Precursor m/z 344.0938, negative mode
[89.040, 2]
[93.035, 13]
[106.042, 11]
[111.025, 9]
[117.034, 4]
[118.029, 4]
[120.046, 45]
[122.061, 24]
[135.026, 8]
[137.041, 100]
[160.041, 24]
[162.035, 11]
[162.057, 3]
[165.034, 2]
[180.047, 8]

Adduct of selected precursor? [M-H]-. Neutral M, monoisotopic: 345.1013. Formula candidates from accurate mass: C18H16FNO5 (-0.5 ppm), C9H18F3N7S2 (-1.9 ppm), C12H25Cl2N3O2S (-9.8 ppm); 81 CHNOPSFCl formulas within 10 ppm. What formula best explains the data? C18H16FNO5. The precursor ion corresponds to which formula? C18H15FNO5-. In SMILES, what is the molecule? O(CC(=O)O)c1cccc(CNC(=O)C2Cc3cccc(F)c3O2)c1. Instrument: Bruker timsTOF Pro 2. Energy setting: 60 eV. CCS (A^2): 177.4.
